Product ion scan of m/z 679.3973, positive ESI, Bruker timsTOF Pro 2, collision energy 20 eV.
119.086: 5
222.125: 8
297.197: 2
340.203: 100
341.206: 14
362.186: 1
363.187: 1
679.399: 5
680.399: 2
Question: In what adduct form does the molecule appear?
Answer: [2M+H]+
Question: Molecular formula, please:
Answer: C20H25N3O2
Question: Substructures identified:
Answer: amide, urea, benzene ring
Question: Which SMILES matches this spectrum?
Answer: CCNC(=O)c1cccc(CNC(=O)NCc2ccc(CC)cc2)c1
